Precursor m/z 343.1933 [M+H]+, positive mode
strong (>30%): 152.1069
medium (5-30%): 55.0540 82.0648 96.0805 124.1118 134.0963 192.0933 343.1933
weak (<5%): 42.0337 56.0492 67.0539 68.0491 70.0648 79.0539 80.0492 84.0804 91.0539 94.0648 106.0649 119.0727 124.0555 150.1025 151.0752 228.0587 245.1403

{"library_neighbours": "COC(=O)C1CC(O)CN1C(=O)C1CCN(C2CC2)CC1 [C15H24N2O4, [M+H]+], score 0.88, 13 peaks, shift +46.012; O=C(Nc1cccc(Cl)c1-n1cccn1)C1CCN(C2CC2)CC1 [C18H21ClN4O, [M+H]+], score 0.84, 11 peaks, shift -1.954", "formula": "C19H23FN4O", "name": "1-cyclopropyl-N-[1-(2-fluorophenyl)-3-methyl-1H-pyrazol-5-yl]piperidine-4-carboxamide", "smiles": "Cc1cc(NC(=O)C2CCN(C3CC3)CC2)n(-c2ccccc2F)n1", "instrument": "Orbitrap ID-X", "collision_energy": "stepped or merged NCE 20/30/60"}
